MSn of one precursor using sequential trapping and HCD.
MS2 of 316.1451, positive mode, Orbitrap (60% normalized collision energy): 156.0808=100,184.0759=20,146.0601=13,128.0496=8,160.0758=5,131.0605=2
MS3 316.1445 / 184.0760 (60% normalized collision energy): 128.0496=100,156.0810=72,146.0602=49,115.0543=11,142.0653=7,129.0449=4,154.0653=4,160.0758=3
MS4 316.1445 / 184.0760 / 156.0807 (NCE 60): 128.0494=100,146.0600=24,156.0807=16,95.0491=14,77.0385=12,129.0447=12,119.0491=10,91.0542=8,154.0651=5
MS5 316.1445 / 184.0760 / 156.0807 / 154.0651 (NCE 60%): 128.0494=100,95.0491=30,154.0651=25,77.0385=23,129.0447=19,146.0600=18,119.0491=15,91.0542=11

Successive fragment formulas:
C20H18N3O+, minus C8H8N2 gives C12H10NO+, minus CO gives C11H10N+, minus H2 gives C11H8N+
How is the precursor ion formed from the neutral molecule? [M+H]+
Empirical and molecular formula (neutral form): C20H17N3O
Top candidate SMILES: c1cc(CCC(=O)Nc2cccc3cc[nH]c23)nc2ccccc12
Name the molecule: N-(1H-indol-7-yl)-3-(quinolin-2-yl)propanamide
